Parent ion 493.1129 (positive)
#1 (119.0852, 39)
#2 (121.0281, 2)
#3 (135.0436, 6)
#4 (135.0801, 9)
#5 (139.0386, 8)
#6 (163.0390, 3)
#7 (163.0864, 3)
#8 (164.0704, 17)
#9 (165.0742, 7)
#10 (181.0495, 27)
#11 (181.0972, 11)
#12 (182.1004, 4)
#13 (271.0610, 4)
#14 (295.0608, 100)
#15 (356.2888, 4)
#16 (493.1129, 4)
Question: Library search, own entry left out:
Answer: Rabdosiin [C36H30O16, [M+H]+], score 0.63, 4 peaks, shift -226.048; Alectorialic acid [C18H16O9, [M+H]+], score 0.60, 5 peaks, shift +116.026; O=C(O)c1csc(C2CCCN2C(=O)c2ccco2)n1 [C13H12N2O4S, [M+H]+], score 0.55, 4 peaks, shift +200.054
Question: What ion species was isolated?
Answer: [M+H]+
Question: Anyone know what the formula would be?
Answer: C26H20O10
Question: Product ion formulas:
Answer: 295.0608 C17H11O5+; 181.0495 C9H9O4+; 135.0436 C8H7O2+
Question: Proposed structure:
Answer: OC(=O)C(Cc1ccc(O)c(O)c1)OC(=O)C=Cc1ccc(O)c2oc(-c3ccc(O)c(O)c3)cc12
Question: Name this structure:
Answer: Salvianolic acid C
Question: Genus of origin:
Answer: Salvia
Question: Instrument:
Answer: Orbitrap ID-X
Question: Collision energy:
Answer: NCE 20%
